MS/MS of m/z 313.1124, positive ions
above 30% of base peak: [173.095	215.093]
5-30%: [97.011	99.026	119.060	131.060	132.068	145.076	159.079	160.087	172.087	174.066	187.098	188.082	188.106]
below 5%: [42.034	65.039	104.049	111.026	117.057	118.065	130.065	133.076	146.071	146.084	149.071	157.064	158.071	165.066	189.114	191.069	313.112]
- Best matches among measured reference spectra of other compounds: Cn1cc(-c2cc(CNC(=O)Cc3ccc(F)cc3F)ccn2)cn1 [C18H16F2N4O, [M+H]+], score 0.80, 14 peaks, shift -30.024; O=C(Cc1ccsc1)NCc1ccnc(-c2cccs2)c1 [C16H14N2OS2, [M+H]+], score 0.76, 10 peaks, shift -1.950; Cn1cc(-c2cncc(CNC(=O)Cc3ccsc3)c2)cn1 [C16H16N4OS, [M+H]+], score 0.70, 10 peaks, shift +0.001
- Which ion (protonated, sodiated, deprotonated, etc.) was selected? [M+H]+
- What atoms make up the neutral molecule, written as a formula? C16H16N4OS
- Composition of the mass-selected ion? C16H17N4OS+
- Product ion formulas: 215.093 C11H11N4O+; 160.087 C9H10N3+; 97.011 C5H5S+
- SMILES: Cn1cc(-c2cc(CNC(=O)Cc3cccs3)ccn2)cn1
- Instrument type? Orbitrap ID-X
- Collision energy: NCE 60%
